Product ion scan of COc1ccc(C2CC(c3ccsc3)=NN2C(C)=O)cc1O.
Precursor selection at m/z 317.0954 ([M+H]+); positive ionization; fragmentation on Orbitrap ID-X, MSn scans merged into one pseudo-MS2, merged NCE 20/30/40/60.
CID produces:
Large: 151.0323 [C7H7N2S+]
Medium: 80.0494	97.0105	124.0214 [C6H6NS+]	228.0239 [C13H8O2S+]	243.0473 [C14H11O2S+]	258.0582 [C14H12NO2S+]	275.0850 [C14H15N2O2S+]
